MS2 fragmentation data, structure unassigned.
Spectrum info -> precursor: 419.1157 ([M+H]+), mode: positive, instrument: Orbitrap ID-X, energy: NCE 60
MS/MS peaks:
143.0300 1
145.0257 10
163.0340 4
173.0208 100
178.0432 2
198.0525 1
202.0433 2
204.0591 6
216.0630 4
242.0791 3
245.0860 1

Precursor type [M+H]+; M(neutral) = 419.1157 - 1.0073 = 418.1084 Da.
Neutral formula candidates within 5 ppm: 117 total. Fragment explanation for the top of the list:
C15H15FN10O2S 0.0 ppm, 100%
C17H18F4N4O2S -0.6 ppm, 100%
C13H17F2N8O4P +1.4 ppm, 100%
C20H17F3N4OS +2.2 ppm, 100%
The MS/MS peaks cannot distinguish C20H17F3N4OS from C15H15FN10O2S. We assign C20H17F3N4OS (+2.2 ppm error, RDBE 13).
So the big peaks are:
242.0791 C12H11F3NO+, loss of C8H7N3S
216.0630 C10H9F3NO+, loss of C10H9N3S
204.0591 C10H10N3S+, loss of C10H8F3NO
173.0208 C8H4F3O+, loss of C12H14N4S
145.0257 C7H4F3+, loss of C13H14N4OS
Which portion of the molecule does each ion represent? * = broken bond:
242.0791 *CCN(CC*)C(=O)c1ccc(C(F)(F)F)cc1
173.0208 *C(=O)c1ccc(C(F)(F)F)cc1
145.0257 *c1ccc(C(F)(F)F)cc1
Identified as O=C(c1ccc(C(F)(F)F)cc1)N1CCN(c2ccc(-c3cccs3)nn2)CC1 (molecular formula C20H17F3N4OS).
